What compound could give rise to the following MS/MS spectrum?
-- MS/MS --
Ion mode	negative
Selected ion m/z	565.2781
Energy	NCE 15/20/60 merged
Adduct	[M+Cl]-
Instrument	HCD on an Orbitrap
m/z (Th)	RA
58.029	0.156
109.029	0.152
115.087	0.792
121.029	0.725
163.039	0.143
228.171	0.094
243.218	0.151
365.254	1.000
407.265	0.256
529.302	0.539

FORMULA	C28H42N4O6
NAME	Kukoamine B
SMILES	NCCCN(CCCCNCCCNC(=O)CCc1ccc(O)c(O)c1)C(=O)CCc1ccc(O)c(O)c1
